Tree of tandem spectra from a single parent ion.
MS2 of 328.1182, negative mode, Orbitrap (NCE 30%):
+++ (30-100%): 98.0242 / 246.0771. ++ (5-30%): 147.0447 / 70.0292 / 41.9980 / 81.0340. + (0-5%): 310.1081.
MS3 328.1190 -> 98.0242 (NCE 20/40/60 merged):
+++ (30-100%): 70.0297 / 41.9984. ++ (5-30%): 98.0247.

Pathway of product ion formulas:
C18H18NO5- -(C14H14O3)-> C4H4NO2-
adduct: [M-H]-
formula: C18H19NO5
smiles: COc1cccc2cc(C(=O)NCC(C)(O)Cc3ccco3)oc12
